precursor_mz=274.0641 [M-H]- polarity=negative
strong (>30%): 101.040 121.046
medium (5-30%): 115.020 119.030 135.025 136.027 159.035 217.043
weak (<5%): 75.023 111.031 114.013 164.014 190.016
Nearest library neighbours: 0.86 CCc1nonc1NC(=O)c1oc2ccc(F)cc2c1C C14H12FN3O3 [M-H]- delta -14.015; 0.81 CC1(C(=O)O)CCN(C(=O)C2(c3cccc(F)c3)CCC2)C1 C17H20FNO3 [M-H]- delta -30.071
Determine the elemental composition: C13H10FN3O3
SMILES: Cc1nonc1NC(=O)c1oc2ccc(F)cc2c1C
Compound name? 5-fluoro-3-methyl-N-(4-methyl-1,2,5-oxadiazol-3-yl)-1-benzofuran-2-carboxamide
MS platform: Bruker timsTOF Pro 2
Energy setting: 60 eV
CCS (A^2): 160.5
